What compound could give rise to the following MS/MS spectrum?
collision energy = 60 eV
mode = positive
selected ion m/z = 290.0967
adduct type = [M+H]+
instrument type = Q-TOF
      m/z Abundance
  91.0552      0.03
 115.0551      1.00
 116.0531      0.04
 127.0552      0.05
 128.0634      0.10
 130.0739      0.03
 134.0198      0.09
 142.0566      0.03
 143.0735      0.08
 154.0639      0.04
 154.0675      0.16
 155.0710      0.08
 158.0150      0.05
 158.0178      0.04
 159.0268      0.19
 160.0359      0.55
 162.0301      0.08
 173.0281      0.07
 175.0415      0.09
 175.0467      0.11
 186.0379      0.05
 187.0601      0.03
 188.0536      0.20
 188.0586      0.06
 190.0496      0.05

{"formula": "C14H15N3O2S", "smiles": "CNC(=O)NC(=O)CNc1cccc(-c2ccsc2)c1", "name": "3-methyl-1-(2-{[3-(thiophen-3-yl)phenyl]amino}acetyl)urea"}
